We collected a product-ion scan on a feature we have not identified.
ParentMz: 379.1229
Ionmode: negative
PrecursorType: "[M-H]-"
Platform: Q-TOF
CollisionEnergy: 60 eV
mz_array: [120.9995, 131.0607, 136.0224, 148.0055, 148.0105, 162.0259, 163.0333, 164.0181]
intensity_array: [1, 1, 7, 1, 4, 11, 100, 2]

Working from [M-H]-: M = 379.1229 + 1.0073 = 380.1302 Da.
Elemental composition C20H20N4O2S (-1.4 ppm, RDBE 13), picked from 130 formulas within 10 ppm.
Fragment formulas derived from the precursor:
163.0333 C8H7N2S-, loss of C12H12N2O2
162.0259 C8H6N2S-, loss of C12H13N2O2
148.0105 C7H4N2S-, loss of C13H15N2O2
136.0224 C7H6NS-, loss of C13H13N3O2
All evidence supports C20H20N4O2S with the connectivity c1(C(=O)N2CCC(C(=O)Nc3nc4c(C)cccc4s3)CC2)ccccn1.
